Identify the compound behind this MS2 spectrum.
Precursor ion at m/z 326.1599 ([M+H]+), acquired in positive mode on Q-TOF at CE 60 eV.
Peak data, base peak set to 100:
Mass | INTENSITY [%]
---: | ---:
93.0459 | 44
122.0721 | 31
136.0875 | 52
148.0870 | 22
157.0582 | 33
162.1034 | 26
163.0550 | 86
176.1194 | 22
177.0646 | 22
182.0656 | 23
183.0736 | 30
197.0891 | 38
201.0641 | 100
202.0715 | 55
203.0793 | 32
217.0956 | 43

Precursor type [M+H]+; M(neutral) = 326.1599 - 1.0073 = 325.1526 Da.
Within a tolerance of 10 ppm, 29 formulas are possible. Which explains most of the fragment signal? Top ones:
C15H18F3N5 +3.7 ppm, 87%
C17H19N5O2 -3.8 ppm, 81%
C12H19N7O4 +8.5 ppm, 74%
Fragment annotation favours C15H18F3N5, with a +3.7 ppm error and RDBE of 8.
Which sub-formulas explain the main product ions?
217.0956 C10H12F3N2+, loss of C5H7N3
203.0793 C9H10F3N2+, loss of C6H9N3
202.0715 C9H9F3N2+, loss of C6H10N3
201.0641 C9H8F3N2+, loss of C6H11N3
197.0891 C10H11F2N2+, loss of C5H8FN3
157.0582 C7H7F2N2+, loss of C8H12FN3
136.0875 C7H10N3+, loss of C8H9F3N2
122.0721 C6H8N3+, loss of C9H11F3N2
93.0459 C5H5N2+, loss of C10H14F3N3
Verdict: Cc1ccnc(N2CCCC(c3nc(C(F)(F)F)cn3C)C2)n1 (formula C15H18F3N5).
Stereochemistry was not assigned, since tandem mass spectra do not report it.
